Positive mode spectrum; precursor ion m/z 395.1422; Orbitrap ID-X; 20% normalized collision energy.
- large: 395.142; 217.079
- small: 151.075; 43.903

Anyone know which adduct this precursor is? [M+H]+. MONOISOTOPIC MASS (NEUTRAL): 394.1351. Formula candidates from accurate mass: C22H22N2O3S (-0.5 ppm), C11H22ClF3N6O4 (+1.5 ppm), C12H28FN2O7PS (+2.6 ppm), C15H19FN8O2S (+3.4 ppm), C19H20F6O2 (-4.6 ppm); 73 CHNOPSFCl formulas within 5 ppm. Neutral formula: C22H22N2O3S. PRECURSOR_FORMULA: C22H23N2O3S+. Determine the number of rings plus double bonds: 13. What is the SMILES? COc1cc(CC(=O)N2CCc3cc(-c4csc(C)n4)ccc32)cc(OC)c1. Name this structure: 2-(3,5-DIMETHOXYPHENYL)-1-[5-(2-METHYL-1,3-THIAZOL-4-YL)-2,3-DIHYDRO-1H-INDOL-1-YL]ETHAN-1-ONE.
